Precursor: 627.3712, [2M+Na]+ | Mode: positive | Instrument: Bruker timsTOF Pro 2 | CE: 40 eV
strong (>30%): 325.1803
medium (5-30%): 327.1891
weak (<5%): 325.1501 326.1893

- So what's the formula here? C17H23FN4
- Molecular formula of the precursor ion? C34H46F2N8Na+
- Peak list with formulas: 325.1803 C17H23FN4Na+
